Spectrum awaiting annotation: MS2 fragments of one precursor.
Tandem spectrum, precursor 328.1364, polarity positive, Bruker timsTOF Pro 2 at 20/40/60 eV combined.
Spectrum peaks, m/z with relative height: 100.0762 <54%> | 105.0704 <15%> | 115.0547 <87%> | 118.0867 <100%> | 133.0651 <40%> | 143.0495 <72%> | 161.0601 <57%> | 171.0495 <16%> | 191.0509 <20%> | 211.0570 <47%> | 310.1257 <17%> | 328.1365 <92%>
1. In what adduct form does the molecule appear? [M+H]+
2. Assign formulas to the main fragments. 161.0601 C10H9O2+; 143.0495 C10H7O+; 118.0867 C5H12NO2+; 115.0547 C9H7+; 100.0762 C5H10NO+
3. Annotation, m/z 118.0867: C5H12NO2+
4. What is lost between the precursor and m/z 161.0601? C6H11F2NO2
5. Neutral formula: C16H19F2NO4
6. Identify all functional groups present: amide, alcohol, benzene ring, pyrrolidine
7. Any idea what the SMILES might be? O=C(C1CC1c1ccc(OC(F)F)cc1)N1CC(O)CC1CO
8. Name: (3S,5S)-1-[(1RS,2RS)-2-[4-(difluoromethoxy)phenyl]cyclopropanecarbonyl]-5-(hydroxymethyl)pyrrolidin-3-ol
